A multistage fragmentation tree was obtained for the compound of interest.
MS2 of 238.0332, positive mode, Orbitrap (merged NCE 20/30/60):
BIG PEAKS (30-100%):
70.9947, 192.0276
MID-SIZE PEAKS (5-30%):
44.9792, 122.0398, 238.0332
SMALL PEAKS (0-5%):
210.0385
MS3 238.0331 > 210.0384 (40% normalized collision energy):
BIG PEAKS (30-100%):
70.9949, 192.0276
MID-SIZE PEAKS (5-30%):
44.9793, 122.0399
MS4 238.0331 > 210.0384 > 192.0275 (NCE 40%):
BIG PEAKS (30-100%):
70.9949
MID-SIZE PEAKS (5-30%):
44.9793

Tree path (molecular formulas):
C11H9FNO2S+ -(CO)-> C10H9FNOS+ -(H2O)-> C10H7FNS+
{"adduct": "[M+H]+", "formula": "C11H8FNO2S", "smiles": "O=C(O)Cc1csc(-c2ccccc2F)n1"}
